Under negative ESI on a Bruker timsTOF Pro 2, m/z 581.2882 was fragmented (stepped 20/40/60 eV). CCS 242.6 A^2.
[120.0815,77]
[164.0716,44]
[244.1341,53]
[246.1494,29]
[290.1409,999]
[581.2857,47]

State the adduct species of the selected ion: [2M-H]-. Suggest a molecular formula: C16H21NO4. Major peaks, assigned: 290.1409 C16H20NO4-, 244.1341 C15H18NO2-, 164.0716 C9H10NO2-, 120.0815 C8H10N-. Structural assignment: CC1CC(C(=O)Nc2cccc(CCC(=O)O)c2)CCO1. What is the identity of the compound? 3-[3-(2-methyloxane-4-amido)phenyl]propanoic acid.
